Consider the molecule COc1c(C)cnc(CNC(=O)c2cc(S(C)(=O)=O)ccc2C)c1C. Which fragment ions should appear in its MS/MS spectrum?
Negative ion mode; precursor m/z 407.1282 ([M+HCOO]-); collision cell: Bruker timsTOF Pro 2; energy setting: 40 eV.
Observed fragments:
(78.986,39%) "CH3O2S-"
(106.043,15%) "C7H6O-"
(147.048,3%)
(147.055,4%) "C8H7N2O-"
(149.072,20%) "C8H9N2O-"
(169.033,100%) "C8H9O2S-"
(176.054,4%)
(176.060,18%) "C9H8N2O2-"
(212.038,12%) "C9H10NO3S-"
(266.106,5%)
(267.112,6%) "C16H15N2O2-"
(283.107,2%)
(292.090,3%)
(346.100,3%) "C17H18N2O4S-"
(361.120,18%) "C18H21N2O4S-"
